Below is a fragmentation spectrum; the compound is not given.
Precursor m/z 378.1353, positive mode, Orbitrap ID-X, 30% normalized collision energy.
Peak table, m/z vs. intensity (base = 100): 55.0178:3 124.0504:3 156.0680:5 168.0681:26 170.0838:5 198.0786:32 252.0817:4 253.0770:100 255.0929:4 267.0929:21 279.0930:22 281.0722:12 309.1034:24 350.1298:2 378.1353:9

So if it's [M+H]+, the molecule itself is 378.1353 - 1.0073 = 377.1280 Da.
Q: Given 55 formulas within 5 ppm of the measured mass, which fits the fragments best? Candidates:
C12H20FN7O4S -0.3 ppm, 100%
C23H15N5O +1.0 ppm, 100%
C20H16FN5O2 -2.1 ppm, 100%
C21H20N3O2P -3.4 ppm, 100%
Fragments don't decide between C20H16FN5O2 and C23H15N5O here. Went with C20H16FN5O2 (-2.1 ppm, RDBE 15).
Product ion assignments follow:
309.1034 C18H14FN2O2+, loss of C2H3N3
281.0722 C16H10FN2O2+, loss of C4H7N3
279.0930 C17H12FN2O+, loss of C3H5N3O
267.0929 C16H12FN2O+, loss of C4H5N3O
255.0929 C15H12FN2O+, loss of C5H5N3O
253.0770 C15H10FN2O+, loss of C5H7N3O
55.0178 C3H3O+, loss of C17H14FN5O
Substructures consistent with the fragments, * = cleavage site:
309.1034 *CCC(=O)Nc1ccc(Oc2ccc(F)cc2)c2ccncc12
281.0722 *C(=O)Nc1ccc(Oc2ccc(F)cc2)c2ccncc12
255.0929 *Nc1ccc(Oc2ccc(F)cc2)c2ccncc12
253.0770 *Nc1ccc(Oc2ccc(F)cc2)c2ccncc12
Taken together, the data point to O=C(CCn1ccnn1)Nc1ccc(Oc2ccc(F)cc2)c2ccncc12 (C20H16FN5O2).
